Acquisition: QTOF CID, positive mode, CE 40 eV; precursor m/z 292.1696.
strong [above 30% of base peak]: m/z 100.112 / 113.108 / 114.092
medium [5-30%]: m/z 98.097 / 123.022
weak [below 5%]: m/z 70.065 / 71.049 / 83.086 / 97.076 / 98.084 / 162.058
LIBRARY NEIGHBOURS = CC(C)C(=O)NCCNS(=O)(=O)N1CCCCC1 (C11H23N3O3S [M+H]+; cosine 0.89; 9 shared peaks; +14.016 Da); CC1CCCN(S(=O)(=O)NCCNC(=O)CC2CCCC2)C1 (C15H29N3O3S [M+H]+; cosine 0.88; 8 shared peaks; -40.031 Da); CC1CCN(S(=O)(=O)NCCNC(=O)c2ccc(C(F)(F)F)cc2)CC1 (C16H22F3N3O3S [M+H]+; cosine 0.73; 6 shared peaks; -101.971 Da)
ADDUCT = [M+H]+
NEUTRAL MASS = 291.1617
FORMULA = C12H25N3O3S
SMILES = CC(C)C(=O)NCCNS(=O)(=O)N1CCCCCC1
NAME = N-{2-[(azepane-1-sulfonyl)amino]ethyl}-2-methylpropanamide
